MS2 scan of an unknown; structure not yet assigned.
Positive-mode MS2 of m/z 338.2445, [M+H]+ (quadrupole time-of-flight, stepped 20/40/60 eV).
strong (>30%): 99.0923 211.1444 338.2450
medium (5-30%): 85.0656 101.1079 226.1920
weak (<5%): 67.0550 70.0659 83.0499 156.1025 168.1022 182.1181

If [M+H]+ is correct, the neutral compound is 338.2445 - 1.0073 = 337.2372 Da.
10 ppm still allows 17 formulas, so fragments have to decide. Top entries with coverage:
C18H31N3O3 +2.0 ppm, 97%
C13H32ClN7O +4.6 ppm, 85%
C12H32N7O2P +5.1 ppm, 45%
C14H27N9O +10.0 ppm, 43%
The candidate C18H31N3O3 wins on explained fragment intensity; error +2.0 ppm, RDBE 5.
Assign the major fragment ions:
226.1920 C12H24N3O+, loss of C6H8O2
211.1444 C11H19N2O2+, loss of C7H13NO
156.1025 C8H14NO2+, loss of C10H18N2O
101.1079 C5H13N2+, loss of C13H19NO3
99.0923 C5H11N2+, loss of C13H21NO3
85.0656 C5H9O+, loss of C13H23N3O2
83.0499 C5H7O+, loss of C13H25N3O2
Solution: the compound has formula C18H31N3O3 and SMILES CC1CCCCN1C(=O)CN1CCN(C(=O)C2CCOCC2)CC1.
